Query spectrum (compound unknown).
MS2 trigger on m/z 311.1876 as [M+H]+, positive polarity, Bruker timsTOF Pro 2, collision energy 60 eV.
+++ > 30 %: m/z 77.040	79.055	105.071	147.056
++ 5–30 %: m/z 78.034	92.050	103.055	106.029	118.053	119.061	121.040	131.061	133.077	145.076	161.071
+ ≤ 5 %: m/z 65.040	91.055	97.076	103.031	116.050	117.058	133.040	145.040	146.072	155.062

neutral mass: 310.1794
precursor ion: C18H23N4O+
formula: C18H22N4O
rdbe: 10
groups: amide, tertiary amine, aniline nitrogen, benzene ring, pyridine, piperazine
smiles: NC(=O)c1cccnc1N1CCN(CCc2ccccc2)CC1
